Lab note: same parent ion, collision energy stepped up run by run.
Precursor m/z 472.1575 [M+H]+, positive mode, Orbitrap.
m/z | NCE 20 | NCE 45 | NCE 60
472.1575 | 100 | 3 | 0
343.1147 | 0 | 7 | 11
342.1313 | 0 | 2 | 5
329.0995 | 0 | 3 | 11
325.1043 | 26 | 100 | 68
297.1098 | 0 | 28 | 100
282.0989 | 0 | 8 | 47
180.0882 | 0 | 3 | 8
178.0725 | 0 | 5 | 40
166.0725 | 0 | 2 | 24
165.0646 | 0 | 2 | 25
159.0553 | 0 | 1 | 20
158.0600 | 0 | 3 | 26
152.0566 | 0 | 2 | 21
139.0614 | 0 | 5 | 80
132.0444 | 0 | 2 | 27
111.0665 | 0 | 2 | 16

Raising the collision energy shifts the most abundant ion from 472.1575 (C20H22N7O7+) to 297.1098 (C14H13N6O2+).
1. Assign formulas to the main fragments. 343.1147 C15H15N6O4+, 325.1043 C15H13N6O3+, 297.1098 C14H13N6O2+, 282.0989 C14H12N5O2+, 178.0725 C7H8N5O+, 166.0725 C6H8N5O+, 165.0646 C6H7N5O+, 159.0553 C9H7N2O+
2. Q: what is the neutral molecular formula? C20H21N7O7
3. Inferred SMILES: c12c([nH]c(N)nc1=O)NCC1CN(c3ccc(C(=O)NC(CCC(=O)O)C(=O)O)cc3)C(=O)N21
